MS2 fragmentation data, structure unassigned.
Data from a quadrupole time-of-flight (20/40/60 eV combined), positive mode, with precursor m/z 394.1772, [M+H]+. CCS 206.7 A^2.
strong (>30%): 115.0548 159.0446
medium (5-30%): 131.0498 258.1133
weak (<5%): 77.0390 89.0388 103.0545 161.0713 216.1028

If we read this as [M+H]+, the neutral should be 394.1772 - 1.0073 = 393.1699 Da.
There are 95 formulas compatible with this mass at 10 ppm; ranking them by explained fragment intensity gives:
C19H24FN3O5 -0.2 ppm, 100%
C15H23N9O2S +1.0 ppm, 100%
C20H28NO5P -1.5 ppm, 100%
C22H23N3O4 +2.7 ppm, 100%
Result: C22H23N3O4 (+2.7 ppm, RDBE 13). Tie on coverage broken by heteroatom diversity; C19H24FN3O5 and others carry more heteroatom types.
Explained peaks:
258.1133 C15H16NO3+, loss of C7H8N2O
161.0713 C9H9N2O+, loss of C13H15NO3
159.0446 C10H7O2+, loss of C12H17N3O2
131.0498 C9H7O+, loss of C13H17N3O3
115.0548 C9H7+, loss of C13H17N3O4
Our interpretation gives 4-{3-[1-(2H-chromen-3-yl)-N-ethylformamido]propanamido}benzamide (C22H23N3O4): CCN(CCC(=O)Nc1ccc(C(N)=O)cc1)C(=O)C1=Cc2ccccc2OC1
